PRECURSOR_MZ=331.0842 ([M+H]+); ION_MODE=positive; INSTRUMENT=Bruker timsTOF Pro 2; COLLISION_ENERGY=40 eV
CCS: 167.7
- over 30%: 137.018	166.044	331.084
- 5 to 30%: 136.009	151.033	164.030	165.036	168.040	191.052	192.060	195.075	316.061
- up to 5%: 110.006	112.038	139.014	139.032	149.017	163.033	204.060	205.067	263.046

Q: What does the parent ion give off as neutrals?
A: CH3 (a methyl radical) to 316.061
Q: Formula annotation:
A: C13H13F3N4OS
Q: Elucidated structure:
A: CN(c1ncnc2ccsc12)C1CCN(CC(F)(F)F)C1=O
